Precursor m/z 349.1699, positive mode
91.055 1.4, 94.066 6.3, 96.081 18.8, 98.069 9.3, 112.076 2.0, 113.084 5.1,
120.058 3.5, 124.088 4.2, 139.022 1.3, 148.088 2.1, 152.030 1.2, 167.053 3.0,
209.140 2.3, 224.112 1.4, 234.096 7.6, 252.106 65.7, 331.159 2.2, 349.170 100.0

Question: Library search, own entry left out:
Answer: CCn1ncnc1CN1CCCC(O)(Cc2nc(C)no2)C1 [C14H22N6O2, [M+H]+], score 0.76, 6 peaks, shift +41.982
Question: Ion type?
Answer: [M+H]+
Question: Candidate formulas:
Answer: C17H24N4O2S (+1.8 ppm), C12H19F3N8O (-2.2 ppm), C13H20N10S (+9.5 ppm), C17H29FO2S2 (+9.5 ppm); 58 CHNOPSFCl formulas within 10 ppm
Question: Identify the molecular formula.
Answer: C17H24N4O2S
Question: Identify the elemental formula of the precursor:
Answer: C17H25N4O2S+
Question: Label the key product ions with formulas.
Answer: 252.106 C13H18NO2S+, 234.096 C13H16NOS+, 124.088 C6H10N3+, 96.081 C6H10N+, 94.066 C6H8N+
Question: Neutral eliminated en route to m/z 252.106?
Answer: C4H7N3
Question: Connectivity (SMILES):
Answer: c1(C2CC(O)CN2CCOc2ccc(SC)cc2)n[nH]c(CC)n1
Question: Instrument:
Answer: Bruker timsTOF Pro 2
Question: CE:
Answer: stepped 20/40/60 eV
Question: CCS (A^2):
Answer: 183.9
